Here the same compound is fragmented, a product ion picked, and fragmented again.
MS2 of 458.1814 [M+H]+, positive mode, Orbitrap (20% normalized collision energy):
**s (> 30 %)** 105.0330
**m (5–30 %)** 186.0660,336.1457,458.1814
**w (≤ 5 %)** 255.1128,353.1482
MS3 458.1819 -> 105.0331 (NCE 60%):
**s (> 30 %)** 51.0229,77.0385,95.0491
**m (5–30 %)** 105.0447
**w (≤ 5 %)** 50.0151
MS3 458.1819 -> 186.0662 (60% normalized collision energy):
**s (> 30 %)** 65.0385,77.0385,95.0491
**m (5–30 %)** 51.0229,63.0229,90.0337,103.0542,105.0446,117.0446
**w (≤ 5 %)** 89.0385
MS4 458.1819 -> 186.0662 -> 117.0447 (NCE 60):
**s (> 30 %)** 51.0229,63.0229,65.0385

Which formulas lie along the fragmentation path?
C25H24N5O4+ -(C18H19N5O3)-> C7H5O+
C25H24N5O4+ -(C15H16N2O3)-> C10H8N3O+ -(C3H3NO)-> C7H5N2+
Formula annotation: C25H23N5O4
Candidate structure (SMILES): Cc1nn(-c2ccccc2)nc1C(=O)Nc1cc(OC)c(NC(=O)c2ccccc2)cc1OC
